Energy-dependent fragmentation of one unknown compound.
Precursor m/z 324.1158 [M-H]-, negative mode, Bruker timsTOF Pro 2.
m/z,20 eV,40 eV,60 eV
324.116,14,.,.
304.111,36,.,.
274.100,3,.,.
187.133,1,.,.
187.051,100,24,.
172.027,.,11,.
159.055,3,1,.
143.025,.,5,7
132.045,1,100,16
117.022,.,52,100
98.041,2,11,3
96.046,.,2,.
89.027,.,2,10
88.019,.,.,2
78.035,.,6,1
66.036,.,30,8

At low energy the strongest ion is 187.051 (C10H7N2O2-), but at high energy 117.022 (C7H3NO-) outgrows it.
Fragments	304.111 C15H15FN3O3-, 187.051 C10H7N2O2-, 172.027 C9H4N2O2-, 132.045 C8H6NO-, 117.022 C7H3NO-, 98.041 C5H5FN-, 89.027 C6H3N-
Formula	C15H17F2N3O3
Smiles	COc1cc(CNC(=O)N2CC(F)(F)CC2CO)ccc1C#N
